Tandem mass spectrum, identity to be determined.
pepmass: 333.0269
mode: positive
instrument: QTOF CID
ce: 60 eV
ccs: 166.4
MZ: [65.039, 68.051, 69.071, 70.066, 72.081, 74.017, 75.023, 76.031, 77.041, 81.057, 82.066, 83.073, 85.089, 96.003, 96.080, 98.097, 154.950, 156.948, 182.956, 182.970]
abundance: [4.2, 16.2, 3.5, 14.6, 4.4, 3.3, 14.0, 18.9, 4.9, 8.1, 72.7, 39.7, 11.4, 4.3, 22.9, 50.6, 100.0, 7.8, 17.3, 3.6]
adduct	[M+H]+
neutral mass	332.0194
precursor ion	C12H18BrN2O2S+
fragments	154.950 C6H4Br+, 98.097 C6H12N+, 82.066 C5H8N+
diagnostic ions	70.066 = pyrrolinium (proline/pyrrolidine immonium)
formula	C12H17BrN2O2S
rdbe	5
groups	secondary amine, sulfonamide, benzene ring, pyrrolidine, aryl bromide
smiles	CC1(C)NCCC1NS(=O)(=O)c1cccc(Br)c1
